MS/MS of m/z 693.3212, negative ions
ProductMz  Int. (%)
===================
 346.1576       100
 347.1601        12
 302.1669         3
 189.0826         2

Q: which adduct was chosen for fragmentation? [2M-H]-. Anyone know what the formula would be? C18H22FN3O3. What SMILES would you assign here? Cc1nn(-c2ccc(F)cc2)c(C)c1C(=O)NC(CC(C)C)C(=O)O. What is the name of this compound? (2R)-2-{[1-(4-fluorophenyl)-3,5-dimethyl-1H-pyrazol-4-yl]formamido}-4-methylpentanoic acid. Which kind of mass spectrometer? Bruker timsTOF Pro 2. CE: 40 eV. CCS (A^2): 260.5.
